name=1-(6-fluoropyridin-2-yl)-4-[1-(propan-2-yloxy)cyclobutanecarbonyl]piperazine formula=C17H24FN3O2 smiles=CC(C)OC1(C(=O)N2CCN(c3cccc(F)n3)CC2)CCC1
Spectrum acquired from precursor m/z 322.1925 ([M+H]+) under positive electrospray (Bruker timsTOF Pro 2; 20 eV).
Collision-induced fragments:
high: 182.110 [C9H13FN3+] 262.136 [C14H17FN3O+]
mid: 71.051 [C4H7O+] 113.097 [C7H13O+] 280.147 [C14H19FN3O2+] 322.193 [C17H25FN3O2+]
low: 139.067 [C7H8FN2+] 165.083 [C9H10FN2+] 166.079 [C8H9FN3+] 234.141 [C13H17FN3+]
